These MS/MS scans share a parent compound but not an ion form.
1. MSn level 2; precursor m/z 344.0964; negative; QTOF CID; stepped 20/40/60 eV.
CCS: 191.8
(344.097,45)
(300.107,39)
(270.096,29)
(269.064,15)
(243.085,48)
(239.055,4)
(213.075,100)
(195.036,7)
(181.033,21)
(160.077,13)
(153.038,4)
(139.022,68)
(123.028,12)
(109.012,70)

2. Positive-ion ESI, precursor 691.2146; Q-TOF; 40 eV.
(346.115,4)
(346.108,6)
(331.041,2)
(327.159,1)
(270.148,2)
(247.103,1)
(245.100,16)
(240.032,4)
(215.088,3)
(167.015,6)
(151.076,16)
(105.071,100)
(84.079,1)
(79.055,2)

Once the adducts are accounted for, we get 345.1037 from 344.0964 as [M-H]-, 345.1037 from 691.2146 as [2M+H]+.
- What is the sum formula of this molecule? C18H19NO4S
- Major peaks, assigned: from the [M-H]- precursor, 300.107 C17H18NO2S-, 270.096 C16H16NOS-, 181.033 C9H9O2S-, 139.022 C7H7OS-, 109.012 C6H5S-
- Structure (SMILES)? Cc1ccc(CN(CC(=O)O)C(=O)c2cc3c(s2)CCOC3)cc1
